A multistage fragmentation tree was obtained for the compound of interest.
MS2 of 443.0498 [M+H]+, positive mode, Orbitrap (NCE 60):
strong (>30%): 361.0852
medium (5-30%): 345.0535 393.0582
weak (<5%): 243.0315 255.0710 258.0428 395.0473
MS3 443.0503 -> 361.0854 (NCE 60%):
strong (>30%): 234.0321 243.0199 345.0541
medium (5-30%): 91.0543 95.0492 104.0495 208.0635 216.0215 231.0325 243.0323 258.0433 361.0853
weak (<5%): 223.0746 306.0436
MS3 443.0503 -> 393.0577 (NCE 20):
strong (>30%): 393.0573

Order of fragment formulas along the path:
C21H17Cl2N4OS+ -(CH3ClS)-> C20H14ClN4O+
C21H17Cl2N4OS+ -(CH3Cl)-> C20H14ClN4OS+
Neutral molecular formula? C21H16Cl2N4OS
Structure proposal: c1cc(Cl)c(-c2cc3cnc(Nc4cccc(SC)c4)nc3n(C)c2=O)c(Cl)c1
